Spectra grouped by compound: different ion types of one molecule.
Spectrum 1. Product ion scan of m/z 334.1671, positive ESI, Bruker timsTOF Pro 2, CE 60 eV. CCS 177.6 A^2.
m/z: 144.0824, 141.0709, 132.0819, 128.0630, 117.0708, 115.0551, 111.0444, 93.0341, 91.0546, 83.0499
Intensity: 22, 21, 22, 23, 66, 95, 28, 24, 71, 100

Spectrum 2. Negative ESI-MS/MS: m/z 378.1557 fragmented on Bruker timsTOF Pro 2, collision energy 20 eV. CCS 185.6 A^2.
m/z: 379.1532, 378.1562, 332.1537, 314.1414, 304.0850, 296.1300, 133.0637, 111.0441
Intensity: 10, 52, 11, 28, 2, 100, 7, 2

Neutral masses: 333.1598 from 334.1671 as [M+H]+, 333.1575 from 378.1557 as [M+HCOO]-.
formula	C18H23NO5
fragments	from the [M+HCOO]- precursor, 332.1537 C18H22NO5-; 314.1414 C18H20NO4-; 296.1300 C18H18NO3-
smiles	CC1(c2ccccc2)CN(C(=O)C2=CC(O)C(O)C(O)C2)CCO1
